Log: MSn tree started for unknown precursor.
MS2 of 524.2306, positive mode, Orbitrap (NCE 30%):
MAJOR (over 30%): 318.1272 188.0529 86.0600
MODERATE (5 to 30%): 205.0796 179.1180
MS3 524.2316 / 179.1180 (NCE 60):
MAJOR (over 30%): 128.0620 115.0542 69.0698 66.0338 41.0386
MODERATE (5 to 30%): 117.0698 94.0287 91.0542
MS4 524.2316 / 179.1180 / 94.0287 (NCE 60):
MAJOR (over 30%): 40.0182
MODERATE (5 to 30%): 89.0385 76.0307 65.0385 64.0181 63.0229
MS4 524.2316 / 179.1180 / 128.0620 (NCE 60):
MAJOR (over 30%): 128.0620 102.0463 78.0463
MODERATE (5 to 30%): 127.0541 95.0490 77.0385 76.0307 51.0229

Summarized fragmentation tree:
C27H34N5O4S+, minus C17H19N3O3S gives C10H15N2O+, minus C5H11N gives C5H4NO+
1. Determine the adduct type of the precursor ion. [M+H]+
2. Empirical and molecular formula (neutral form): C27H33N5O4S
3. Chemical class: Amino acids, peptides, and analogues
4. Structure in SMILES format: Cc1ncsc1-c1ccc(CNC(=O)C2CC(O)CN2C(=O)C(NC(=O)C2(C#N)CC2)C(C)(C)C)cc1
